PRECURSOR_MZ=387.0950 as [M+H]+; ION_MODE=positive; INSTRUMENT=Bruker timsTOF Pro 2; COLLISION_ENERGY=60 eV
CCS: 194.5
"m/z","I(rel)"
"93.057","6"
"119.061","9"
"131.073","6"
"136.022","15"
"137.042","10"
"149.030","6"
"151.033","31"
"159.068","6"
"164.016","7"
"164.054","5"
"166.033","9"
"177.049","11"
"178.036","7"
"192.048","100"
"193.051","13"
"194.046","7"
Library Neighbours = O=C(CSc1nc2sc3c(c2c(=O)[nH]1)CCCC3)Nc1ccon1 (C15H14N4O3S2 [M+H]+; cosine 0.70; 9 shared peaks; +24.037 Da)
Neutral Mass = 386.0871
Formula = C18H18N4O2S2
Fragments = 192.048 C10H10NOS+, 151.033 C7H7N2S+, 136.022 C7H6NS+
Smiles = CC(Sc1nc2ccccc2[nH]1)C(=O)Nc1sc2c(c1C(N)=O)CCC2
